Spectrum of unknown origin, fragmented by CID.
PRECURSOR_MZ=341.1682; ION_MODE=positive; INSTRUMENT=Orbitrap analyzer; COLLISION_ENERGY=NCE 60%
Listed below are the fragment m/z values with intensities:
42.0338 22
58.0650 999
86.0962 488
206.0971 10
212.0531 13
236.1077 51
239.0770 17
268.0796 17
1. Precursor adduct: [M+H]+
2. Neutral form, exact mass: 340.1609
3. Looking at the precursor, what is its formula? C20H25N2OS+
4. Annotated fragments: 236.1077 C16H14NO+, 86.0962 C5H12N+, 58.0650 C3H8N+
5. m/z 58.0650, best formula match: C3H8N+
6. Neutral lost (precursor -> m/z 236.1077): C4H11NS
7. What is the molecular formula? C20H24N2OS
8. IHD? 10
9. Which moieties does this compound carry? ketone; tertiary amine; aniline nitrogen; benzene ring
10. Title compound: Propionylpromazine
11. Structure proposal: CCC(=O)c1ccc2c(c1)N(CCCN(C)C)c1ccccc1S2
